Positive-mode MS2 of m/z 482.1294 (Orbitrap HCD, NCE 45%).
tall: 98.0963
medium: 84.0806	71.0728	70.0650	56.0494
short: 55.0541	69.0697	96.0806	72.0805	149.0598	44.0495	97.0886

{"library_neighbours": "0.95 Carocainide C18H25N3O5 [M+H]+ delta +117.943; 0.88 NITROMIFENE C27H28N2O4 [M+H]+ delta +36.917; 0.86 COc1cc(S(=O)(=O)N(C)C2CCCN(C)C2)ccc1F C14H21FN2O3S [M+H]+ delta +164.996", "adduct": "[M+H]+", "neutral_mass": "481.1227", "formula": "C25H24ClN3O3S", "precursor_ion": "C25H25ClN3O3S+", "fragments": "98.0963 C6H12N+, 84.0806 C5H10N+, 71.0728 C4H9N+, 70.0650 C4H8N+, 56.0494 C3H6N+, 55.0541 C4H7+", "smiles": "COc1cc(-n2cnc3cc(-c4ccc(Cl)cc4)sc3c2=O)ccc1OCCN1CCCC1"}
